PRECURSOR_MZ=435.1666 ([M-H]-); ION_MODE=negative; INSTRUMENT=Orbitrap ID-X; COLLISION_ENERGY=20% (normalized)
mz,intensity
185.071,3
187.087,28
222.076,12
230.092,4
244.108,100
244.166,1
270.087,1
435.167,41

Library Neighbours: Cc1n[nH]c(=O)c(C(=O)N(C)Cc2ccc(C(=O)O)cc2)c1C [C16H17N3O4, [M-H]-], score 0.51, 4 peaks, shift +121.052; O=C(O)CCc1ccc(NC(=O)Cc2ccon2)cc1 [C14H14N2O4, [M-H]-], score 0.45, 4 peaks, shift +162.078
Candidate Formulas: C23H24N4O5 (-1.8 ppm), C22H30FN2O2PS (-2.5 ppm), C16H21F5N8O (-4.5 ppm); 100 CHNOPSFCl formulas within 5 ppm
Formula: C23H24N4O5
Fragments: 244.108 C13H14N3O2-, 230.092 C12H12N3O2-
Name: ETHYL 3-(2-{3-[2-(METHYLCARBAMOYL)ETHYL]-2-OXO-1,2-DIHYDROQUINOXALIN-1-YL}ACETAMIDO)BENZOATE
Smiles: CCOC(=O)c1cccc(NC(=O)Cn2c(=O)c(CCC(=O)NC)nc3ccccc32)c1
